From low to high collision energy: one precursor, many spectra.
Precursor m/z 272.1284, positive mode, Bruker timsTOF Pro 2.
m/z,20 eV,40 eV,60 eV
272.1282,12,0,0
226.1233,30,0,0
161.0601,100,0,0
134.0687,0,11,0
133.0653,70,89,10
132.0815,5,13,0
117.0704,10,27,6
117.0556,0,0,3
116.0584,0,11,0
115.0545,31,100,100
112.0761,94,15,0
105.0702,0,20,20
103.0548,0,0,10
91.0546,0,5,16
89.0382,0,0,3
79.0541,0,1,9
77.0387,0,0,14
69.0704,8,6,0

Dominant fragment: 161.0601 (C10H9O2+) at low energy, 115.0545 (C9H7+) at high energy.
Adduct	[M+H]+
Fragments	226.1233 C15H16NO+, 161.0601 C10H9O2+, 133.0653 C9H9O+, 132.0815 C9H10N+, 117.0704 C9H9+, 115.0545 C9H7+, 112.0761 C6H10NO+, 105.0702 C8H9+
Formula	C16H17NO3
Smiles	O=C(NC1CC(C(=O)O)c2ccccc21)C1CC=CC1
